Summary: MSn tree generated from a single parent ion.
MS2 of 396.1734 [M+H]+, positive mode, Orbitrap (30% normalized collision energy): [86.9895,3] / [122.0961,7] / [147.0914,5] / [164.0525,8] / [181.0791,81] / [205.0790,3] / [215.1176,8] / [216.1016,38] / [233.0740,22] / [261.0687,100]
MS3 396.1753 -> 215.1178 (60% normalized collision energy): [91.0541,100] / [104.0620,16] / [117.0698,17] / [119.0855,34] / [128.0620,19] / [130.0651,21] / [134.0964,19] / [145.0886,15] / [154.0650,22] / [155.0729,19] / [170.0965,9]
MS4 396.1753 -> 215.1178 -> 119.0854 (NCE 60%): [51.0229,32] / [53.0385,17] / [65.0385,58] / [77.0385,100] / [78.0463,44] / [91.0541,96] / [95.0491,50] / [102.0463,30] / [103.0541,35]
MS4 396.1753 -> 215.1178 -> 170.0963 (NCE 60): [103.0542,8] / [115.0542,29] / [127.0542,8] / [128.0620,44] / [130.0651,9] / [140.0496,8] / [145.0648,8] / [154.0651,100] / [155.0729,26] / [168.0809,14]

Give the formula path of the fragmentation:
C22H26N3O2S+ -(C9H11NOS)-> C13H15N2O+ -(C4H4N2O)-> C9H11+
C22H26N3O2S+ -(C9H11NOS)-> C13H15N2O+ -(CH3NO)-> C12H12N+
Candidate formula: C22H25N3O2S
Give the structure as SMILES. c1(C)cc(NC2=NC(=O)C(CC(=O)Nc3c(C)cc(C)cc3C)S2)ccc1C
